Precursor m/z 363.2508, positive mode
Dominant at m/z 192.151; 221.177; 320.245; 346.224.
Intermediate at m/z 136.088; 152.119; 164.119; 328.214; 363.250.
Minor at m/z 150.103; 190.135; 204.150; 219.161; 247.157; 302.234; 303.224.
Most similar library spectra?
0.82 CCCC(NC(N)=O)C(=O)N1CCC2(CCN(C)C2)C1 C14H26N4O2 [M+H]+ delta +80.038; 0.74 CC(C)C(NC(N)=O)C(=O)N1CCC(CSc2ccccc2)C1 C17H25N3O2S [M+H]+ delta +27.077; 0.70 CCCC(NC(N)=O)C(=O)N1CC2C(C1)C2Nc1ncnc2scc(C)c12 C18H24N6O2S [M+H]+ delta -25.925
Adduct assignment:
[M+H]+
Which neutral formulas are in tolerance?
C18H30N6O2 (+1.4 ppm), C15H31FN6O3 (-1.8 ppm), C20H36F2OS (-5.4 ppm); 24 CHNOPSFCl formulas within 10 ppm
Which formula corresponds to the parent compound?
C18H30N6O2
Q: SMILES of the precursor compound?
CCCC(NC(N)=O)C(=O)N1CCCC(c2nnc3n2CCCCC3)C1
MS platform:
Bruker timsTOF Pro 2
CE:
20/40/60 eV combined
CCS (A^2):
189.0
